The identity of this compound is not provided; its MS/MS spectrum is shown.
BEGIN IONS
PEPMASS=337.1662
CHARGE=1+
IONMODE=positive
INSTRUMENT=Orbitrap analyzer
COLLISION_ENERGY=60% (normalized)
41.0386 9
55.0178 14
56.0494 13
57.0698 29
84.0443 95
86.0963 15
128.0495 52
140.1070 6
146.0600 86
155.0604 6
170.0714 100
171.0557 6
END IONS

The [M+H]+ assignment implies a neutral mass of 337.1662 - 1.0073 = 336.1589 Da.
Formula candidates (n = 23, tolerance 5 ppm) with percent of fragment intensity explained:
C19H20N4O2 +0.9 ppm, 100%
C16H21FN4O3 -2.5 ppm, 100%
C17H25N2O3P -4.0 ppm, 77%
Tie-break: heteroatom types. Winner C19H20N4O2 (+0.9 ppm, RDBE 12); runner-up C16H21FN4O3 needs more element kinds.
Explained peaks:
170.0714 C10H8N3+, loss of C9H13NO2
140.1070 C8H14NO+, loss of C11H7N3O
128.0495 C9H6N+, loss of C10H15N3O2
86.0963 C5H12N+, loss of C14H9N3O2
84.0443 C4H6NO+, loss of C15H15N3O
57.0698 C4H9+, loss of C15H12N4O2; butyl cation
56.0494 C3H6N+, loss of C16H15N3O2
55.0178 C3H3O+, loss of C16H18N4O
41.0386 C3H5+, loss of C16H16N4O2
Fragment-to-structure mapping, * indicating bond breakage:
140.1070 *C1CC(=O)N(CC(C)C)C1
128.0495 *c1nccc2ccccc12
86.0963 *CN(*)CC(C)C
84.0443 *C1CC(=O)N(*)C1
With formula C19H20N4O2, the structure that explains the spectrum is CC(C)CN1CC(c2nc(-c3nccc4ccccc34)no2)CC1=O.
